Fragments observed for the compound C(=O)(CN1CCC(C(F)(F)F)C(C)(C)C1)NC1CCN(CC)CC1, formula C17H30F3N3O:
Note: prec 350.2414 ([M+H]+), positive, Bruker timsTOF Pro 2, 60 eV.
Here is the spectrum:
high:
194.1158 [C9H15F3N+]
mid:
154.1032; 166.0844 [C7H11F3N+]; 174.1096 [C9H14F2N+]
low:
111.0609 [C7H8F+]; 112.1126 [C7H14N+]; 125.0768; 131.0671 [C7H9F2+]
Collision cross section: 182.9
